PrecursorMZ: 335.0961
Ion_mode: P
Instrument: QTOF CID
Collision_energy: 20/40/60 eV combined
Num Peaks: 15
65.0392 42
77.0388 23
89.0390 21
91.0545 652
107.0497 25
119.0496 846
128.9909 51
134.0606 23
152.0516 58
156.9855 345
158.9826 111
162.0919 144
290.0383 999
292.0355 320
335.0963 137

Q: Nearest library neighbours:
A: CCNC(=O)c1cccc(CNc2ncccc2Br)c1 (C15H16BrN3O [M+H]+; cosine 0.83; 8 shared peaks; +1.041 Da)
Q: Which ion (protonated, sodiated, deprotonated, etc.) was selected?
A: [M+H]+
Q: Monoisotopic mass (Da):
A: 334.0884
Q: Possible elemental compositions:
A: C17H16ClFN2O2 (+1.2 ppm), C16H21Cl2FO2 (-4.3 ppm), C12H22ClF2O4P (-7.2 ppm), C12H18F4O4S (+7.9 ppm), C10H21ClFN2O5P (+8.3 ppm); 85 CHNOPSFCl formulas within 10 ppm
Q: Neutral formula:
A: C17H16ClFN2O2
Q: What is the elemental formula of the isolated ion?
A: C17H17ClFN2O2+
Q: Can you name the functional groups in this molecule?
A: amide; benzene ring; aryl fluoride; aryl chloride
Q: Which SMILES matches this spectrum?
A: CCNC(=O)c1cccc(CNC(=O)c2cc(Cl)ccc2F)c1
